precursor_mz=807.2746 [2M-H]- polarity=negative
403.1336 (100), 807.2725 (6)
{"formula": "C20H24N2O5S", "instrument": "Bruker timsTOF Pro 2", "collision_energy": "20 eV", "ccs": "275.7"}
